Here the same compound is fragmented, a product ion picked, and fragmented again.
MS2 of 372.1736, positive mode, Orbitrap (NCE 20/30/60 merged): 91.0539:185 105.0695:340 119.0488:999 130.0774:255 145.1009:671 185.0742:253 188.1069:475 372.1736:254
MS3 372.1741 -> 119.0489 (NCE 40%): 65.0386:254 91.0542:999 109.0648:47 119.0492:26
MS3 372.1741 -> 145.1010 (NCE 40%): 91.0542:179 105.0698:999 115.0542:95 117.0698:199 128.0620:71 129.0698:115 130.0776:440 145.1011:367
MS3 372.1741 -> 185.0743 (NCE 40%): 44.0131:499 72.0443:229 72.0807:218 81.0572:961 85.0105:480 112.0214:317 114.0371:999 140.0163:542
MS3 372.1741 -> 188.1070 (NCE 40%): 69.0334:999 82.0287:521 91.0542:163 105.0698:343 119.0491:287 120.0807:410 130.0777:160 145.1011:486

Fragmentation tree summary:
C20H26N3O2S+ -(C9H13N3O2S)-> C11H13+
C20H26N3O2S+ -(C12H13NO)-> C8H13N2OS+
C20H26N3O2S+ -(C8H12N2OS)-> C12H14NO+
1. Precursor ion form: [M+H]+
2. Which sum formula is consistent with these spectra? C20H25N3O2S
3. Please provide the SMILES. CCNC(=O)c1cc(NC(=O)N2CCCC2c2cccc(C)c2)c(C)s1
